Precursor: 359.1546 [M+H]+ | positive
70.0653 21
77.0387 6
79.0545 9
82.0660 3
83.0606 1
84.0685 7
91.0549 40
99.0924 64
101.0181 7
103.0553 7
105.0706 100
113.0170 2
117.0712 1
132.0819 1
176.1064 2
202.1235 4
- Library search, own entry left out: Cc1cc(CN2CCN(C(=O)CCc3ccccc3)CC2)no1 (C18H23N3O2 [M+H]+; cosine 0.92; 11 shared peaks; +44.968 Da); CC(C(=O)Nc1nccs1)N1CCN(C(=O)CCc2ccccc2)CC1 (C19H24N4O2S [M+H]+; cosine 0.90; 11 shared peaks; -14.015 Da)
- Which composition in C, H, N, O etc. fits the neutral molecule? C18H22N4O2S
- Fragment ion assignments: 105.0706 C8H9+, 99.0924 C5H11N2+, 91.0549 C7H7+
- Canonical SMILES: O=C(CN1CCN(C(=O)CCc2ccccc2)CC1)Nc1nccs1
- MS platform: Bruker timsTOF Pro 2
- Energy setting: 60 eV
- CCS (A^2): 176.9
